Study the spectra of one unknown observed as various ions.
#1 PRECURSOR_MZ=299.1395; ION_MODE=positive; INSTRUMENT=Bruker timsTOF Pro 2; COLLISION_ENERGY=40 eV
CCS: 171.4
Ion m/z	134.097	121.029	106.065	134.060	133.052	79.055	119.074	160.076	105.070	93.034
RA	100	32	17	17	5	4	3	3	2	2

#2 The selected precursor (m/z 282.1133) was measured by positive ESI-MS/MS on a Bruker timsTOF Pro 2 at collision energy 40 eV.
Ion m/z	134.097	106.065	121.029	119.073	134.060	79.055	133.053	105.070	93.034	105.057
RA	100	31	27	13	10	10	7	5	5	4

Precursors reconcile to 298.1322 from 299.1395 as [M+H]+, 298.1326 from 282.1133 as [M+H-NH3]+.
Proposed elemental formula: C17H18N2O3. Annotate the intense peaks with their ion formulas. from the [M+H-NH3]+ precursor, 134.097 C9H12N+, 134.060 C8H8NO+, 121.029 C7H5O2+, 119.073 C8H9N+, 106.065 C7H8N+. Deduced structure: CCc1cccc(NC(=O)COc2ccccc2C(N)=O)c1.
